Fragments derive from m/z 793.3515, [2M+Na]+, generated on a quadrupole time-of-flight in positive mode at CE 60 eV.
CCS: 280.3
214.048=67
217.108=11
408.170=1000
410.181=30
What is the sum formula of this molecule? C21H24FN3O3. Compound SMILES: c1ccc2c(c1)OC(CNC(=O)N1CCC(Nc3ccc(F)cc3)CC1)CO2.
